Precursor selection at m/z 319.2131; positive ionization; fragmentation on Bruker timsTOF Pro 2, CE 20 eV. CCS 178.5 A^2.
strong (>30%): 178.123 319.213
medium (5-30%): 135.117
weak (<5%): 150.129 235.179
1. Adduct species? [M+H]+
2. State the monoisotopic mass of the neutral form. 318.2056
3. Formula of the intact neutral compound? C17H26N4O2
4. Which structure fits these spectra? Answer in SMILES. CCC(NC(=O)N1CC2CC3CC(C2)CC1C3)c1noc(C)n1
5. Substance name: N-[1-(5-methyl-1,2,4-oxadiazol-3-yl)propyl]-4-azatricyclo[4.3.1.1,3,8]undecane-4-carboxamide
